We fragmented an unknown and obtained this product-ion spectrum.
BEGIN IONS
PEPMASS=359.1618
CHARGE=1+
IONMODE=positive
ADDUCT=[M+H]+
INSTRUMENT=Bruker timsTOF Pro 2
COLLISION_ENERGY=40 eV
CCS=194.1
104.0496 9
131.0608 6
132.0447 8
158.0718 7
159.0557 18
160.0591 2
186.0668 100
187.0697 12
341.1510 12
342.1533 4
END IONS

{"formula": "C20H18N6O", "smiles": "Cc1c[nH]c(-c2ccccc2NC(=O)c2ccc(-n3cncn3)c(C)c2)n1"}
